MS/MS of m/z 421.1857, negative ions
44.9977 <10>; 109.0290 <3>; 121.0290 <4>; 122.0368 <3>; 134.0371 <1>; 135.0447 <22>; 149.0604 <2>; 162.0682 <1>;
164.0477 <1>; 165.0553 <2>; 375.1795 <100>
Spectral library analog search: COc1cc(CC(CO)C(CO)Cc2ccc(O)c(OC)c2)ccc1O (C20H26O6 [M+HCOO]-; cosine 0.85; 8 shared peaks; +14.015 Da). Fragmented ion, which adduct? [M+HCOO]-. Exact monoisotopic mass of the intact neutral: 376.1886. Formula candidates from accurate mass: C15H29FN6S2 (-1.1 ppm), C19H30F2O3S (-2.3 ppm), C21H28O6 (-2.9 ppm), C13H30ClFN4O5 (-3.7 ppm); 35 CHNOPSFCl formulas within 5 ppm. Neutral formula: C21H28O6. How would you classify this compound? Phenylpropanoids and polyketides > Diarylheptanoids > Linear diarylheptanoids. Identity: 1,7-bis(4-hydroxy-3-methoxyphenyl)heptane-3,5-diol. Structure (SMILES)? COc1cc(CCC(O)CC(O)CCc2ccc(O)c(OC)c2)ccc1O. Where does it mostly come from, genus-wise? Zingiber. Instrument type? Orbitrap ID-X. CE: merged NCE 15/20/60.
